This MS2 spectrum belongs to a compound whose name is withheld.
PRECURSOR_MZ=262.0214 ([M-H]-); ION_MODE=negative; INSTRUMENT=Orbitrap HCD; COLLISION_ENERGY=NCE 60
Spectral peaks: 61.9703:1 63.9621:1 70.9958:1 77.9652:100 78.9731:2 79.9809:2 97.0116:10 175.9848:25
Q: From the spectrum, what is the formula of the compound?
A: C9H13NO4S2
Q: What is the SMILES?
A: Cc1ccsc1S(=O)(=O)NC(C)CC(=O)O
